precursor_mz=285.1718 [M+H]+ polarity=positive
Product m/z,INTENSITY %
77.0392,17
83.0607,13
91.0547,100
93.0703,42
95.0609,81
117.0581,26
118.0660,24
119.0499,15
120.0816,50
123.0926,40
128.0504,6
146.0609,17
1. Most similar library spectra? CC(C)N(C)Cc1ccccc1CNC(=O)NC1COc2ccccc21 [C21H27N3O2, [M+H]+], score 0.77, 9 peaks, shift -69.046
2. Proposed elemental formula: C16H20N4O
3. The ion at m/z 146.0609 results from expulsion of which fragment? C7H13N3
4. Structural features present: urea; benzene ring; pyrazole
5. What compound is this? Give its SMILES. Cc1cc(CC(C)NC(=O)N2Cc3ccccc3C2)n[nH]1
6. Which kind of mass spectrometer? Bruker timsTOF Pro 2
7. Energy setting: 60 eV
8. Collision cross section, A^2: 171.6
